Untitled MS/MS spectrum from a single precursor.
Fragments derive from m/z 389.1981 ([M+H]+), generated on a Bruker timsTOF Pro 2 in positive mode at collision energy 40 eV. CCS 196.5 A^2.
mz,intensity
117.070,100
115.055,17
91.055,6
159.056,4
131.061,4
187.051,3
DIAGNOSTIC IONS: 91.055 = benzyl/tropylium
FORMULA: C23H24N4O2
SMILES: O=C(Cn1c(=O)cnc2ccccc21)N1CCN(CC=Cc2ccccc2)CC1
